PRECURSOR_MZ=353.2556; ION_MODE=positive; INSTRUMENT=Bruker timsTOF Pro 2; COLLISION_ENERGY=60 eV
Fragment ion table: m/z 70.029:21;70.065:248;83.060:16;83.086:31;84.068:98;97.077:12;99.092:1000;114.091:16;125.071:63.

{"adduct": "[M+H]+", "formula": "C18H32N4O3", "smiles": "CC1CN(C(=O)CN2CCN(C(=O)NC3CCCCC3)CC2)CCO1"}
